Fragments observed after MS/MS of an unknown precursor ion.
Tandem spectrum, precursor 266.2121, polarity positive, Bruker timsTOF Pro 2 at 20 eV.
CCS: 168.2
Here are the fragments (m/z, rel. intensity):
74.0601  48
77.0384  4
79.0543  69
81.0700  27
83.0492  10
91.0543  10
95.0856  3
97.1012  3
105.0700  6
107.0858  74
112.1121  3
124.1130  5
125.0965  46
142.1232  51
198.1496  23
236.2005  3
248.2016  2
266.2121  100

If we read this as [M+H]+, the neutral should be 266.2121 - 1.0073 = 265.2048 Da.
10 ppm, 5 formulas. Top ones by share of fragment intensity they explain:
C13H28FNO3 -1.9 ppm, 13%
C16H27NO2 +2.4 ppm, 100%
C9H24FN7O +8.2 ppm, 28%
Given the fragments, C16H27NO2 is the most plausible formula (+2.4 ppm; RDBE 4).
Consistent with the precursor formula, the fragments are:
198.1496 C11H20NO2+, loss of C5H8
142.1232 C8H16NO+, loss of C8H12O
125.0965 C8H13O+, loss of C8H15NO
107.0858 C8H11+, loss of C8H17NO2
91.0543 C7H7+, loss of C9H21NO2
83.0492 C5H7O+, loss of C11H21NO
81.0700 C6H9+, loss of C10H19NO2
79.0543 C6H7+, loss of C10H21NO2
74.0601 C3H8NO+, loss of C13H20O
Explained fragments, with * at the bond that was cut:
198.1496 *CCC(=O)NC1CCOC(C2CC2)C1
81.0700 *CC1CCCC1
74.0601 *CCC(=O)N*
It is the C16H27NO2 compound drawn as O=C(CCC1CCCC1)NC1CCOC(C2CC2)C1.
